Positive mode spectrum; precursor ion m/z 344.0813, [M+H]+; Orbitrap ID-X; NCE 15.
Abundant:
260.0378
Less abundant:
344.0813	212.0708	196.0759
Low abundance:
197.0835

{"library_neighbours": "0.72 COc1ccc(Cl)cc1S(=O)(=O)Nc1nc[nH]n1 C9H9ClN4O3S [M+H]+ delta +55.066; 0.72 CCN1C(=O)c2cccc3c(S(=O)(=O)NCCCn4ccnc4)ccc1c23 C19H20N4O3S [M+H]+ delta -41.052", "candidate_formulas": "C15H19ClNO4P (0.0 ppm), C9H12F3N5O6 (+0.2 ppm), C15H13N5O3S (+0.3 ppm), C18H9F4N3 (+2.2 ppm), C10H20Cl2N5O2P (+2.5 ppm); 47 CHNOPSFCl formulas within 5 ppm", "formula": "C15H13N5O3S", "fragments": "260.0378 C13H10NO3S+, 196.0759 C13H10NO+", "groups": "lactam, sulfonamide, benzene ring", "smiles": "CCN1C(=O)c2cccc3c(S(=O)(=O)Nc4ncn[nH]4)ccc1c23"}
